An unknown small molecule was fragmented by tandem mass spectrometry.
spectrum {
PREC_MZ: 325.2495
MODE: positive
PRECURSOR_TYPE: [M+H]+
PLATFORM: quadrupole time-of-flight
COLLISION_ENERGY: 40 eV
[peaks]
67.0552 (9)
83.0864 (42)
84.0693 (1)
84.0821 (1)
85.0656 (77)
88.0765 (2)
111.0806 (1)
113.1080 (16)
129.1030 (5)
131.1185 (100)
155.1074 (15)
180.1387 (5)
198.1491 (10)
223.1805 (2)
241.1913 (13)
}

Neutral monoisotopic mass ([M+H]+): 325.2495 - 1.0073 = 324.2422 Da
12 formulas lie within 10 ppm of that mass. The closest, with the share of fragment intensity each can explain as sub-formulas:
C11H32N8OS +0.8 ppm, 86%
C18H32N2O3 +2.9 ppm, 100%
C12H33N6O2P +6.1 ppm, 90%
C11H29FN8O2 +7.6 ppm, 86%
C13H30F2N6O -8.3 ppm, 81%
Consensus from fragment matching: C18H32N2O3 (+2.9 ppm error, RDBE 4).
Main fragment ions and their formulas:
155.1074 C9H15O2+, loss of C9H18N2O
131.1185 C6H15N2O+, loss of C12H18O2
113.1080 C6H13N2+, loss of C12H20O3
85.0656 C5H9O+, loss of C13H24N2O2
83.0864 C6H11+, loss of C12H22N2O3
Cleavage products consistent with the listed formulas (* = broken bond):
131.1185 *OCCN1CCN(*)CC1
113.1080 *CCN1CCN(*)CC1
85.0656 *C1CCCCO1
83.0864 *C1CCCCC1
In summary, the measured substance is O=C(C1CCCCC1)N1CCN(CCOC2CCCCO2)CC1, of composition C18H32N2O3.
